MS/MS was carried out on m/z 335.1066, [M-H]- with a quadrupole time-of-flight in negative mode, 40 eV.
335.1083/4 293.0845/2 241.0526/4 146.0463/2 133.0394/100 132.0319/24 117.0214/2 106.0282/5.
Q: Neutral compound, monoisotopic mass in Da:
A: 336.1135
Q: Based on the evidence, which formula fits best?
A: C17H13FN6O
Q: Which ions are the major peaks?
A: 241.0526 C12H6FN4O-; 132.0319 C5H2N5-
Q: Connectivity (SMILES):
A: Fc1cc(CNc2ncnc3nc[nH]c23)ccc1Oc1cccnc1
